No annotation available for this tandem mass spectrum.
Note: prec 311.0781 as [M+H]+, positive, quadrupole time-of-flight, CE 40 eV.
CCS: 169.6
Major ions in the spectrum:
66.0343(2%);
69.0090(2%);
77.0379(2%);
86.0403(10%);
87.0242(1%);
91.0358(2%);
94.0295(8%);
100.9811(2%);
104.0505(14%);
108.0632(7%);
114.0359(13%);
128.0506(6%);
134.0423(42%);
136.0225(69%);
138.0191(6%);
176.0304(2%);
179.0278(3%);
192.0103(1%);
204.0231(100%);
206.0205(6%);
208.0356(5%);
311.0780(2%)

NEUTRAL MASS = 310.0700
PRECURSOR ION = C13H13F2N4OS+
DIAGNOSTIC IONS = 77.0379 = phenyl
FORMULA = C13H12F2N4OS
SMILES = O=C(Nc1nc(-c2ccccc2)ns1)N1CCC(F)(F)C1
